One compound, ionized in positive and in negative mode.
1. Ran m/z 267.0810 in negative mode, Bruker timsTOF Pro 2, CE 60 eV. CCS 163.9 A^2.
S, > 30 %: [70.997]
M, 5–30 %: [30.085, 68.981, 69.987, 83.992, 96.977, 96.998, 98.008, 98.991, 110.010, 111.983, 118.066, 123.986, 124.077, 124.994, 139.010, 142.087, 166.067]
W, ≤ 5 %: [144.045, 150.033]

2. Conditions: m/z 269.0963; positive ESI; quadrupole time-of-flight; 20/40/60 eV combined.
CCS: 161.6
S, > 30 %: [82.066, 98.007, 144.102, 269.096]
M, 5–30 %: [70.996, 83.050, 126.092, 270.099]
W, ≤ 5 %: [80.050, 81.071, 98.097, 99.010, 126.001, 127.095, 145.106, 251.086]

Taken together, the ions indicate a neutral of 268.0883 from 267.0810 as [M-H]-, 268.0890 from 269.0963 as [M+H]+.
Q: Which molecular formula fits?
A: C12H16N2O3S
Q: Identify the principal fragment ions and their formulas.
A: from the [M-H]- precursor, 142.087 C7H12NO2-, 139.010 C6H5NOS-, 124.994 C5H3NOS-, 83.992 C3H2NS-, 68.981 C3HS-
Q: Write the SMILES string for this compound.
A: c1scnc1CC(=O)N1CCC(CC(=O)O)CC1
